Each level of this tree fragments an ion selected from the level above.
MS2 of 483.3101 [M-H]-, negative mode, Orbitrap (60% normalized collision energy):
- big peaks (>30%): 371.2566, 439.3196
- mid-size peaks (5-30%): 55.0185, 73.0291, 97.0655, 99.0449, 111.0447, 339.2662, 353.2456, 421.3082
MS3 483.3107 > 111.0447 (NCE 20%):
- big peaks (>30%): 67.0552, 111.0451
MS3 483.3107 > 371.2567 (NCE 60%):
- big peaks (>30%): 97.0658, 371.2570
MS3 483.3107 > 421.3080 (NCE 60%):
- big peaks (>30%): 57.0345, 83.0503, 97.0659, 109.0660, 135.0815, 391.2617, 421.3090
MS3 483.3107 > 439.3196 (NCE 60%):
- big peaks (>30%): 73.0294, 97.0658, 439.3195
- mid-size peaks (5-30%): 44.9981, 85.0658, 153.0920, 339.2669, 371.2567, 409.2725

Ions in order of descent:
C30H43O5- -(C24H36O3)-> C6H7O2-
C30H43O5- -(C6H8O2)-> C24H35O3-
C30H43O5- -(CH2O3)-> C29H41O2-
C30H43O5- -(CO2)-> C29H43O3-
Suggest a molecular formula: C30H44O5. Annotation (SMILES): CC(=CCCC(C(=O)O)C1CCC2(C)C3=C(CCC12C)C1(C)CCC(=O)C(C)(C)C1CC3)C(=O)O. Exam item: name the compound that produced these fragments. (24E)-3-Oxolanosta-8,24-diene-21,26-dioic acid.
